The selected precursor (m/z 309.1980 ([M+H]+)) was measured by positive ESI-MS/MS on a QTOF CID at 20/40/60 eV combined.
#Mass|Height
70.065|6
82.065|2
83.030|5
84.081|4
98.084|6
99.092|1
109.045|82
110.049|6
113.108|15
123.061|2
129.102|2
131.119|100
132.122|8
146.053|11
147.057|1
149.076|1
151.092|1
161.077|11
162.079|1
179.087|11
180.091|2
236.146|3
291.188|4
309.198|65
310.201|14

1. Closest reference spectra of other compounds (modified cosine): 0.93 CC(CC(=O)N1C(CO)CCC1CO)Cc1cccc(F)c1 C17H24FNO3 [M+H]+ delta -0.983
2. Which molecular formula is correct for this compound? C17H25FN2O2
3. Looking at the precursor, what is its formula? C17H26FN2O2+
4. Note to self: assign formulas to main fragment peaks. 179.087 C11H12FO+; 161.077 C11H10F+; 146.053 C10H7F+; 131.119 C6H15N2O+; 113.108 C6H13N2+; 109.045 C7H6F+; 98.084 C5H10N2+; 70.065 C4H8N+
5. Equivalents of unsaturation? 6
6. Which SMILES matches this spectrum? CC(CC(=O)N1CCN(C)CC1CO)Cc1cccc(F)c1
